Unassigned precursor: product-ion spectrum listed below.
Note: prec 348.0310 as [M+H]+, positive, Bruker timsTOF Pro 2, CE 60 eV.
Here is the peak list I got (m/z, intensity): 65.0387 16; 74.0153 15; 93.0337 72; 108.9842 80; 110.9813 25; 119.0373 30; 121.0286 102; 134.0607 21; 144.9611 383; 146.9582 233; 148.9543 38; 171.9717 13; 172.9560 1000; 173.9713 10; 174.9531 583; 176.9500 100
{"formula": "C16H11Cl2N3O2", "smiles": "Cc1nnc(-c2ccc(NC(=O)c3ccc(Cl)cc3Cl)cc2)o1"}
